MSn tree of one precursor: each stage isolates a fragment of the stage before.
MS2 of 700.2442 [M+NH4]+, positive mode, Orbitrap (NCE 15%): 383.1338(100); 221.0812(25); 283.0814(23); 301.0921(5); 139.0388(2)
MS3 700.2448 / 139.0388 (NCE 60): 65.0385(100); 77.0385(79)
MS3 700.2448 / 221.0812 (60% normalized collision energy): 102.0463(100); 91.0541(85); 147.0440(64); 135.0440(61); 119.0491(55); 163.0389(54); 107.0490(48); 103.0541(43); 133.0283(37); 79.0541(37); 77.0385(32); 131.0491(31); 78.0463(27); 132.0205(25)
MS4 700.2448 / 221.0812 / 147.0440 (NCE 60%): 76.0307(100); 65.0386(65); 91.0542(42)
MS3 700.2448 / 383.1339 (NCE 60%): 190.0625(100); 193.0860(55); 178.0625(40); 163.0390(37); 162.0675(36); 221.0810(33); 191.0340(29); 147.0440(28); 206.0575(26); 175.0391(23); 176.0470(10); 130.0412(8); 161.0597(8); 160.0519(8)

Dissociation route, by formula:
C31H42NO17+, minus C24H35NO14 gives C7H7O3+
C31H42NO17+, minus C19H29NO13 gives C12H13O4+, minus C3H6O2 gives C9H7O2+
C31H42NO17+, minus C13H19NO8 gives C18H23O9+
1. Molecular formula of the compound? C31H38O17
2. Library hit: Tenuifoliside A
3. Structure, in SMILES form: COc1cc(C=CC(=O)OC2C(O)C(CO)OC2(CO)OC2OC(COC(=O)c3ccc(O)cc3)C(O)C(O)C2O)cc(OC)c1OC
